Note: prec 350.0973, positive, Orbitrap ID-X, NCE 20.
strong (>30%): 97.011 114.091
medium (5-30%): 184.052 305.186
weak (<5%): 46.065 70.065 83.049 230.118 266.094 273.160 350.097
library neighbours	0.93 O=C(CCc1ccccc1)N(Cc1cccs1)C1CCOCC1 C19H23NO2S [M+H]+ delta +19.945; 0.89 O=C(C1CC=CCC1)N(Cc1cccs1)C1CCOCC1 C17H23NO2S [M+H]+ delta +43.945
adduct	[M+H]+
formula	C18H20ClNO2S
fragments	184.052 C9H11ClNO+; 114.091 C6H12NO+; 97.011 C5H5S+
smiles	O=C(Cc1ccccc1Cl)N(Cc1cccs1)C1CCOCC1
